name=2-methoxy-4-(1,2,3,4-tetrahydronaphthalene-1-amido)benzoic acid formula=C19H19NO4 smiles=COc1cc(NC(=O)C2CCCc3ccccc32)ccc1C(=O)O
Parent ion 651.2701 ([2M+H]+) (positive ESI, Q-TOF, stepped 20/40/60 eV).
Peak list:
mz,intensity,formula
150.056,61,C8H8NO2+
151.041,63,C8H7O3+
308.129,999,C19H18NO3+
326.137,515,C19H20NO4+
CCS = 279.9
